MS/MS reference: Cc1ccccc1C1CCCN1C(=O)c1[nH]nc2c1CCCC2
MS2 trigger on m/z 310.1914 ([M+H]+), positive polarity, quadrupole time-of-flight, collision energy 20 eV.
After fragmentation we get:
strong (>30%): 149.072 [C8H9N2O+] 310.192 [C19H24N3O+]
medium (5-30%): 145.102 [C11H13+] 166.098 [C8H12N3O+] 178.098 [C9H12N3O+] 218.130 [C12H16N3O+]
weak (<5%): 162.129 [C11H16N+]
